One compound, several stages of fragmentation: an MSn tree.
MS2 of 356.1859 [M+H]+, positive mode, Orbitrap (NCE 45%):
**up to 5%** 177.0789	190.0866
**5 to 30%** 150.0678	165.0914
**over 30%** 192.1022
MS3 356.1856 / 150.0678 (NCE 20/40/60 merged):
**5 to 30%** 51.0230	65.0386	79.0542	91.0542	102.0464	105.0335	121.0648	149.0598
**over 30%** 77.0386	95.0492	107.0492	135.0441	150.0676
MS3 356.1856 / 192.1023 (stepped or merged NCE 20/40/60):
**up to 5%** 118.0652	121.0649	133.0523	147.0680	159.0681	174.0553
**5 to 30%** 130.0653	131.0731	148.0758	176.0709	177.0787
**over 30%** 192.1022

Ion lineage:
C21H26NO4+, minus C12H16NO2 gives C9H10O2+
C21H26NO4+, minus C10H12O2 gives C11H14NO2+
FORMULA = C21H25NO4
CLASS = Alkaloids and derivatives / Protoberberine alkaloids and derivatives
SMILES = O(C)c1ccc2c(c1OC)CN1CCc3cc(OC)c(OC)cc3C1C2
NAME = Rotundine
